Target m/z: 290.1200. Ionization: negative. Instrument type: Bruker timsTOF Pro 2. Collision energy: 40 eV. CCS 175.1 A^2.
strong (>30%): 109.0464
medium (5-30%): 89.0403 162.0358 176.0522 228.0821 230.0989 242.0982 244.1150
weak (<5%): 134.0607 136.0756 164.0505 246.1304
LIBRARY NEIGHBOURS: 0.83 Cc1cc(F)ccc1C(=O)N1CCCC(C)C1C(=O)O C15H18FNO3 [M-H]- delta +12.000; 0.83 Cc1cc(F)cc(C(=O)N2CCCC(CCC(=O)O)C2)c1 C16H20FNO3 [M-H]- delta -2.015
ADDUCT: [M-H]-
CANDIDATE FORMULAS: C7H20F2N5O3P (+0.3 ppm), C16H18FNO3 (+0.7 ppm), C10H20F3NO5 (-7.1 ppm), C14H17F4NO (+9.1 ppm), C12H14FN7O (+9.9 ppm); 23 CHNOPSFCl formulas within 10 ppm
FORMULA: C16H18FNO3
PRECURSOR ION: C16H17FNO3-
SMILES: Cc1cc(F)ccc1C(=O)N1CCC2(CC1)CC2C(=O)O
